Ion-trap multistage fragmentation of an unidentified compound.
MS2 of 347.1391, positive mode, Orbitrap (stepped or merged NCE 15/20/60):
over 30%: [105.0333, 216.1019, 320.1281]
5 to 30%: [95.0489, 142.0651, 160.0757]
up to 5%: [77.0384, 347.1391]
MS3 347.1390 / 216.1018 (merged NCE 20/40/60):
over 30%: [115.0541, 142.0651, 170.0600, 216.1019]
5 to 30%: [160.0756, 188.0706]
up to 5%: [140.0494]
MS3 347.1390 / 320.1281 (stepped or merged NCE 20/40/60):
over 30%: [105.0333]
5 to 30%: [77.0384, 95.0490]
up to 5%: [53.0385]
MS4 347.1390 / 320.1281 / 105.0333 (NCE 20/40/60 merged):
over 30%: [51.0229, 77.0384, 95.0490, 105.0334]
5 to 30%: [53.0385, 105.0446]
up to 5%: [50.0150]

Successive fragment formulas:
C21H19N2O3+, minus C8H5NO gives C13H14NO2+
C21H19N2O3+, minus CHN gives C20H18NO3+, minus C13H13NO2 gives C7H5O+
adduct: [M+H]+
formula: C21H18N2O3
smiles: c1ccccc1C(=O)N1C=Cc2ccccc2C1(C#N)CC(=O)OCC
